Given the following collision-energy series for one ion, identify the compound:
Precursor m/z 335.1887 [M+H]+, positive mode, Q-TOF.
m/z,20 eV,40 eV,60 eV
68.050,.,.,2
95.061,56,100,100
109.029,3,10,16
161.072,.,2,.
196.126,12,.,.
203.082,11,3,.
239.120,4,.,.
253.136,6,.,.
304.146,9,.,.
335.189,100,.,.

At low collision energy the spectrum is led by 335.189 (C17H24FN4O2+); at high energy, 95.061 (C5H7N2+) takes over.
1. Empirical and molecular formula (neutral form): C17H23FN4O2
2. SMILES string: Cc1occc1C(=O)N(C)CC1CC(F)CN1Cc1ccnn1C
